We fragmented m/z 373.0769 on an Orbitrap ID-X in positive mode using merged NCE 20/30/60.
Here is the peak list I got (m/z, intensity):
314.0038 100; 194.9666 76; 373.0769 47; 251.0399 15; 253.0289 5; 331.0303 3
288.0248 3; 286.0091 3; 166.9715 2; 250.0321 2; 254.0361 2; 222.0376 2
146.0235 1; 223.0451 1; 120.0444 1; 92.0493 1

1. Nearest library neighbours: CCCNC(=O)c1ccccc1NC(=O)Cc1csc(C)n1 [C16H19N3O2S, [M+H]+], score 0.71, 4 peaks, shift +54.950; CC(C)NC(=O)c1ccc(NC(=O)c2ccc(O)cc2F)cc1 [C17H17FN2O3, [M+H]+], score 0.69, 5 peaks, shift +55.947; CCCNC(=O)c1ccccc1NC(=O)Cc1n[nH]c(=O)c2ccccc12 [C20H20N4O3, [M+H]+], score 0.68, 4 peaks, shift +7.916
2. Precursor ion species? [M+H]+
3. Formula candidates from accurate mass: C9H15ClF2N8O2S (+0.3 ppm), C19H17ClN2O2S (-0.8 ppm), C12H14ClFN8OS (+3.3 ppm), C9H17F4N2O7P (-3.6 ppm), C8H20Cl2F2N6O2S (-4.7 ppm); 82 CHNOPSFCl formulas within 5 ppm
4. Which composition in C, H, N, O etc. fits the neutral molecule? C19H17ClN2O2S
5. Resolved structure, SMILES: CC(C)NC(=O)c1cccc(NC(=O)c2sc3ccccc3c2Cl)c1
